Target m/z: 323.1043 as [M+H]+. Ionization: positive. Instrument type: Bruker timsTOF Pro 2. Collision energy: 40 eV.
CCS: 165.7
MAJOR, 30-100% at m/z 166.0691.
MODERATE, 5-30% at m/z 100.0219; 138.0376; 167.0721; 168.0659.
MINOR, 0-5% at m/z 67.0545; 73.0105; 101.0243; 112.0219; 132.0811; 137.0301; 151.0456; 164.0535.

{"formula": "C13H17F3N2O2S", "smiles": "n1c(C)csc1C1(NC(=O)COCC(F)(F)F)CCCC1"}
